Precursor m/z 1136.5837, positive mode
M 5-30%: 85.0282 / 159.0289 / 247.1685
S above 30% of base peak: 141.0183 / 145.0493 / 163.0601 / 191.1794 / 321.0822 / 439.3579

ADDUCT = [M+NH4]+
NEUTRAL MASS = 1118.5509
FORMULA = C54H86O24
CLASS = Lipids and lipid-like molecules > Prenol lipids > Terpene glycosides
NP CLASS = Terpenoids > Triterpenoids
SMILES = CC1(C)CCC2(C(=O)OC3OC(CO)C(O)C(O)C3O)CCC3(C)C(=CCC4C5(C)CCC(OC6OC(C(=O)O)C(OC7OC(CO)C(O)C(O)C7O)C(O)C6OC6OC(CO)C(O)C(O)C6O)C(C)(C)C5CCC43C)C2C1
REPORTED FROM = Polyscias fruticosa
INSTRUMENT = Orbitrap ID-X
COLLISION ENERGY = 20% (normalized)
